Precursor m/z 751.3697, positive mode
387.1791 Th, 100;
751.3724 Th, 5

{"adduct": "[2M+Na]+", "formula": "C21H24N4O2", "instrument": "Bruker timsTOF Pro 2", "collision_energy": "20 eV", "ccs": "278.3"}
